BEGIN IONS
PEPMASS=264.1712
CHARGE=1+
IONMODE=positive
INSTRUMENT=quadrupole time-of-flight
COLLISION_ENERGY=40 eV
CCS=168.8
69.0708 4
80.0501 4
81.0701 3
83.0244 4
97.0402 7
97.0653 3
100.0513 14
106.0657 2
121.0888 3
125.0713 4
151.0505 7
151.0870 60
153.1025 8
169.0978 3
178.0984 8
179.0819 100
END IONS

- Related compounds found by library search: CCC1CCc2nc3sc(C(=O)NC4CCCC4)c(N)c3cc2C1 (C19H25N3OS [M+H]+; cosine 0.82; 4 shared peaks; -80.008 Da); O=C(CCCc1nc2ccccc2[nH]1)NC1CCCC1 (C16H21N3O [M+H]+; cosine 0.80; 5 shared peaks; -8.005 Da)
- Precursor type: [M+H]+
- From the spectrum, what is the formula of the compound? C14H21N3O2
- Best-matching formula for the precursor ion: C14H22N3O2+
- What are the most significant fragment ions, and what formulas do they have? 179.0819 C9H11N2O2+; 178.0984 C9H12N3O+; 153.1025 C8H13N2O+; 151.0870 C8H11N2O+; 100.0513 C3H6N3O+
- Neutral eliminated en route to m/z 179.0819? C5H11N
- RDBE: 6
- Identify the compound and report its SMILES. O=C(Cc1noc(CC2CCC2)n1)NC1CCCC1
